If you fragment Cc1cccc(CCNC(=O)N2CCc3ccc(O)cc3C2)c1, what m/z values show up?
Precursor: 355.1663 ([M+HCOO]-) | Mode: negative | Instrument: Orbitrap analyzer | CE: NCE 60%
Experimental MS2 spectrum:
strong (>30%): 44.9977 148.0762
medium (5-30%): 119.0497
